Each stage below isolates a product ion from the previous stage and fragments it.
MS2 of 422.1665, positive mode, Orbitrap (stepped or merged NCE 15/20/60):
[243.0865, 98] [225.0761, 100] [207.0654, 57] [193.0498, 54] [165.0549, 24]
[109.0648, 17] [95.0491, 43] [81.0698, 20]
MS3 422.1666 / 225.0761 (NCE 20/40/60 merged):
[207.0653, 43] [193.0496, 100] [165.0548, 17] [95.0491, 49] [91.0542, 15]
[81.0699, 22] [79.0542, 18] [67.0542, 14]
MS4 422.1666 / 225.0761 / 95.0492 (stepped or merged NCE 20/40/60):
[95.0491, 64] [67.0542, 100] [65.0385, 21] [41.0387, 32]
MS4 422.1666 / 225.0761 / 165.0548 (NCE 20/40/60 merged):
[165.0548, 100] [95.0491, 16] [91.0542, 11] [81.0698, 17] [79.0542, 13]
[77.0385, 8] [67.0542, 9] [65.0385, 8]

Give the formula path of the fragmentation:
C17H28NO11+, minus C6H15NO6 gives C11H13O5+, minus C5H6O4 gives C6H7O+
C17H28NO11+, minus C6H15NO6 gives C11H13O5+, minus C2H4O2 gives C9H9O3+
Ion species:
[M+NH4]+
Which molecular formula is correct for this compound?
C17H24O11
Classification:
Terpene glycosides
NPClassifier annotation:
Terpenoids; Monoterpenoids
In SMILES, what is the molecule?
COC(=O)C1=COC(OC2OC(CO)C(O)C(O)C2O)C2C(C)CC(=O)C12O
Chemical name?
Hastatoside
Usual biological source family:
Verbenaceae
